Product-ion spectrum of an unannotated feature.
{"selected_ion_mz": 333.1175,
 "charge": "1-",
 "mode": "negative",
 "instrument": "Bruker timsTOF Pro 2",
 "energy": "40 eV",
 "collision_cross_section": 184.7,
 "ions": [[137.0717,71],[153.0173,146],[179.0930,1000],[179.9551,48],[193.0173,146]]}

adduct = [M-H]-
formula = C16H16F2N4O2
groups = amide; benzene ring; pyrrolidine; pyrimidine; aryl fluoride
smiles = Nc1nc(O)cc(C2CCN(C(=O)Cc3cccc(F)c3F)C2)n1
